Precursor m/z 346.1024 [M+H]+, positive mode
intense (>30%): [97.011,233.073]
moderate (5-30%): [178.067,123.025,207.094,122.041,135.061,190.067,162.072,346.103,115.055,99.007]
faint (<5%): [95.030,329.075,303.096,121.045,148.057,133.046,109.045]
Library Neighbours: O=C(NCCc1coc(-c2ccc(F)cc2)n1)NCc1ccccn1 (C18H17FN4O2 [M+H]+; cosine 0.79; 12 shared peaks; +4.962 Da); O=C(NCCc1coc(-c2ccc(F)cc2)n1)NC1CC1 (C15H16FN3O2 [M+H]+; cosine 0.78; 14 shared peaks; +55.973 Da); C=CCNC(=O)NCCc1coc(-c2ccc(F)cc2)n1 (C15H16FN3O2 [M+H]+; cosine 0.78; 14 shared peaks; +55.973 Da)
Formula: C17H16FN3O2S
Precursor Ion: C17H17FN3O2S+
Smiles: O=C(NCCc1coc(-c2ccc(F)cc2)n1)NCc1cccs1
Instrument: Bruker timsTOF Pro 2
Collision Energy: 20/40/60 eV combined
Ccs: 177.7
